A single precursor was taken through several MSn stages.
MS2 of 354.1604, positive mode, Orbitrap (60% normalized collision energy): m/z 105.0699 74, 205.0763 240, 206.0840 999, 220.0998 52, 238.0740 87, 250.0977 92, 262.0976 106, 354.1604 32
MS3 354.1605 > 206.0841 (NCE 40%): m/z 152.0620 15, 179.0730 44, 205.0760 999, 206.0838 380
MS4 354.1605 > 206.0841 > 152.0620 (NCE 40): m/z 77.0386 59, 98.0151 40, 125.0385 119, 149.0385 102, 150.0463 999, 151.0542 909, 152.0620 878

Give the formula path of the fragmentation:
C23H20N3O+ -(C9H10NO)-> C14H10N2+ -(C2H2N2)-> C12H8+
Question: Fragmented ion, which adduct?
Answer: [M+H]+
Question: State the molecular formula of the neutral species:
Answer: C23H19N3O
Question: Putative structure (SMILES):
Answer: O=C(NCCc1ccccc1)c1cc(-c2cccnc2)nc2ccccc12
Question: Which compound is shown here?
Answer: N-(2-phenylethyl)-2-(pyridin-3-yl)quinoline-4-carboxamide
